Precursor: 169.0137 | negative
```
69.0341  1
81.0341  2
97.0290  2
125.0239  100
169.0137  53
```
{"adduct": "[M-H]-", "candidate_formulas": "C5H8F2O2S (-1.9 ppm), C7H6O5 (-3.2 ppm), C8H7FOS (+4.8 ppm)", "formula": "C7H6O5", "fragments": "125.0239 C6H5O3-", "name": "Gallic acid", "smiles": "O=C(O)c1cc(O)c(O)c(O)c1", "reported_from": "Vitis vinifera, Camellia sinensis, Terminalia chebula, Rhodiola rosea, among others", "instrument": "Orbitrap ID-X", "collision_energy": "NCE 20"}
